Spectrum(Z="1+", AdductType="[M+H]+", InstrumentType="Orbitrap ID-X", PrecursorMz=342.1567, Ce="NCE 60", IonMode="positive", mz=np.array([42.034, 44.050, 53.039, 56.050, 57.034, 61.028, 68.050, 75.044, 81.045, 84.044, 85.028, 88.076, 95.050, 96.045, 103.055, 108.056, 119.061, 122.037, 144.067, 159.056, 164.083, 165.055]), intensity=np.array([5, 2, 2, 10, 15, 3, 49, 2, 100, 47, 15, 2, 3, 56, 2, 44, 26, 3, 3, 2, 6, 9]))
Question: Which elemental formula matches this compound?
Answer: C17H19N5O3
Question: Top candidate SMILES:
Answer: COC(=O)C(C)(Cn1cnc2ccccc21)NC(=O)Cn1cccn1
